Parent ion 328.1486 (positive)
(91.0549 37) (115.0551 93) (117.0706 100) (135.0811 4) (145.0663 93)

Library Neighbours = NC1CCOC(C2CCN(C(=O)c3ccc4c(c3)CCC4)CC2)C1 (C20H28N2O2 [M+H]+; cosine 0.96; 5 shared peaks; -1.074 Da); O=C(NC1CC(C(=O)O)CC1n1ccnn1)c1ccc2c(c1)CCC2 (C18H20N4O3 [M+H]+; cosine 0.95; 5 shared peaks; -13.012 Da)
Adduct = [M+H]+
Formula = C18H21N3OS
Fragments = 145.0663 C10H9O+, 117.0706 C9H9+, 115.0551 C9H7+
Groups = amide; secondary amine; benzene ring; piperidine; thiazole
Name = N-[4-(piperidin-4-yl)-1,3-thiazol-2-yl]-2,3-dihydro-1H-indene-5-carboxamide
Smiles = s1cc(C2CCNCC2)nc1NC(=O)c1ccc2c(c1)CCC2
Instrument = Bruker timsTOF Pro 2
Collision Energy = 60 eV
Ccs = 185.7
